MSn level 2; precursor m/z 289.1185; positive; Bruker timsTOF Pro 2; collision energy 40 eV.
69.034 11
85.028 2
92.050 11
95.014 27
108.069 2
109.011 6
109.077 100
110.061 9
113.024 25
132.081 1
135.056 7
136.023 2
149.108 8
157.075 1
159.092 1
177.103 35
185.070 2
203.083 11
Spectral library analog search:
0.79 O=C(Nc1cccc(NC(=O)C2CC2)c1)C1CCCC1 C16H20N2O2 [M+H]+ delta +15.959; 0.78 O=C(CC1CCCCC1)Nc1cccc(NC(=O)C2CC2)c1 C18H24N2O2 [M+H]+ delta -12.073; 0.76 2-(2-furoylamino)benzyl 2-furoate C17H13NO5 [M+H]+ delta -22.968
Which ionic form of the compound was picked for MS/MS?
[M+H]+
Which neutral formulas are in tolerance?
C15H16N2O4 (+0.8 ppm), C9H22Cl2N4O2 (-2.6 ppm), C8H21FN4O2S2 (+7.7 ppm), C11H22ClFO5 (-9.6 ppm); 37 CHNOPSFCl formulas within 10 ppm
Molecular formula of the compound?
C15H16N2O4
Report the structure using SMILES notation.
O=C(Nc1cccc(NC(=O)C2(C(=O)O)CC2)c1)C1CC1
